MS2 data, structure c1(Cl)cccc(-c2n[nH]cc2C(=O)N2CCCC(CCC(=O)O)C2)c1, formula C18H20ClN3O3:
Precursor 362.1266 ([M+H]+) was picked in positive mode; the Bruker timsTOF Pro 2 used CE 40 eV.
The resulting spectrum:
# peak_mz	I(rel)	Ion
96.081	51	C6H10N+
140.107	51	C8H14NO+
158.118	35	C8H16NO2+
178.006	49
205.017	999	C10H6ClN2O+
Ion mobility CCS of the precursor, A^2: 182.7
